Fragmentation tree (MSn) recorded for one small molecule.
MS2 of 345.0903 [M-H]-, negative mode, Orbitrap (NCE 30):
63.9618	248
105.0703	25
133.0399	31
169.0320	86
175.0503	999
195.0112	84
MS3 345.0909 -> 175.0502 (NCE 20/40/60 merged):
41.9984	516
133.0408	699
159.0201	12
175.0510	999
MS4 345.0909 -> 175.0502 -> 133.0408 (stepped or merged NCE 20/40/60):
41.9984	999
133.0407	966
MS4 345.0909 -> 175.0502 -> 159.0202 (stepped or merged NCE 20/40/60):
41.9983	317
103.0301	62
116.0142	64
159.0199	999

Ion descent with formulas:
C17H17N2O4S- -(C8H10O2S)-> C9H7N2O2- -(C2H2O)-> C7H5N2O-
C17H17N2O4S- -(C8H10O2S)-> C9H7N2O2- -(CH4)-> C8H3N2O2-
FORMULA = C17H18N2O4S
SMILES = CC(=O)Nc1cccc(NC(=O)CS(=O)(=O)Cc2ccccc2)c1
NAME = N-[3-(acetylamino)phenyl]-2-(benzylsulfonyl)acetamide
